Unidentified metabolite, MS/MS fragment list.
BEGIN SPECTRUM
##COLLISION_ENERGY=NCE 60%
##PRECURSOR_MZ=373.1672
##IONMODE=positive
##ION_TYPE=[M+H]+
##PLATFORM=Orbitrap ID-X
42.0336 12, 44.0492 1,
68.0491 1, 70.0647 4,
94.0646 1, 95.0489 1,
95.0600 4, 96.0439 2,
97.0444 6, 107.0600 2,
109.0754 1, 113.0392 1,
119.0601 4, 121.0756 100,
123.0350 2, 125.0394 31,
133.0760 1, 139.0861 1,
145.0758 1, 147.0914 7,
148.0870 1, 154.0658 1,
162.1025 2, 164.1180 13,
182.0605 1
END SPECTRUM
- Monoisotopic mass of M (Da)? 372.1598
- For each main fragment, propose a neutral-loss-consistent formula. 164.1180 C9H14N3+, 125.0394 C7H6FO+, 121.0756 C7H9N2+
- Neutral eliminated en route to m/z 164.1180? C10H8FNO3
- Anyone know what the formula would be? C19H21FN4O3
- Compound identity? 2-(4-FLUOROPHENOXY)-N-{2-OXO-2-[4-(PYRIDIN-2-YL)PIPERAZIN-1-YL]ETHYL}ACETAMIDE
- What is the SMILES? O=C(COc1ccc(F)cc1)NCC(=O)N1CCN(c2ccccn2)CC1
